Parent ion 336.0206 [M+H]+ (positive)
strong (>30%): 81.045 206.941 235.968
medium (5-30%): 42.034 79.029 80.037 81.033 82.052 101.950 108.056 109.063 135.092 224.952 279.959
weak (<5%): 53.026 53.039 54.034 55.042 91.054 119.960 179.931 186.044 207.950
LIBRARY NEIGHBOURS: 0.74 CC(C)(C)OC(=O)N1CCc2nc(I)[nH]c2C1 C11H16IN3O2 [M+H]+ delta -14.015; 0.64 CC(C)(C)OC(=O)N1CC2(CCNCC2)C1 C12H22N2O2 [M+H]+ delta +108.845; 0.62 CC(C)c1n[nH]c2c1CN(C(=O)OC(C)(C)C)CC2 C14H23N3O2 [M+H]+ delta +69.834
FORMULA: C10H14IN3O2
GROUPS: carbamate; pyrazole
SMILES: CC(C)(C)OC(=O)N1Cc2[nH]nc(I)c2C1
INSTRUMENT: Orbitrap ID-X
COLLISION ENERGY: NCE 60
